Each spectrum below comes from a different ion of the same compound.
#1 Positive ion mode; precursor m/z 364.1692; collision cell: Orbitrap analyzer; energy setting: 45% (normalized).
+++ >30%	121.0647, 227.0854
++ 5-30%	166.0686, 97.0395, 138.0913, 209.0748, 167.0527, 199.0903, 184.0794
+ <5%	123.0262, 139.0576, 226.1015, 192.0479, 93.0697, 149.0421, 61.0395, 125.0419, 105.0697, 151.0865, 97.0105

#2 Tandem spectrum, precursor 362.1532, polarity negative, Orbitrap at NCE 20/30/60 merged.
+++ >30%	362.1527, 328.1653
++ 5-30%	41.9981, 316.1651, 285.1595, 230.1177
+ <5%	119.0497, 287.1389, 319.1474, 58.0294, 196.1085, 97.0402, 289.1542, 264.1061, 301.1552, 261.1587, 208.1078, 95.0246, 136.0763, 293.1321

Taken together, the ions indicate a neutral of 363.1619 from 364.1692 as [M+H]+; 363.1605 from 362.1532 as [M-H]-.
Suggest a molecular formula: C18H25N3O3S
Fragment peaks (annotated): from the [M+H]+ precursor, 209.0748 C10H13N2OS+; 166.0686 C9H12NS+; 138.0913 C8H12NO+; 121.0647 C8H9O+; 97.0395 C4H5N2O+
Ontology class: Biotin and derivatives
Which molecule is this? Biotinyl tyramide
Which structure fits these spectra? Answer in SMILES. O=C(CCCCC1SCC2NC(=O)NC21)NCCc1ccc(O)cc1
